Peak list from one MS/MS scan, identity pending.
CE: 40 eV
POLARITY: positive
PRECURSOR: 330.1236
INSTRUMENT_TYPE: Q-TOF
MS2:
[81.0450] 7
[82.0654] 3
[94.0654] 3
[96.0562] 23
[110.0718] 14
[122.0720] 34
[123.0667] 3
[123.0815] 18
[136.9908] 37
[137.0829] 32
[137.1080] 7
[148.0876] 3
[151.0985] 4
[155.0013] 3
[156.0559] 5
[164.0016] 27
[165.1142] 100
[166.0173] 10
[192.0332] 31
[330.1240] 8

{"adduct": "[M+H]+", "formula": "C15H16ClN7", "smiles": "Cc1nnc2n1CCN(C1CN(c3ncc(C#N)cc3Cl)C1)C2"}
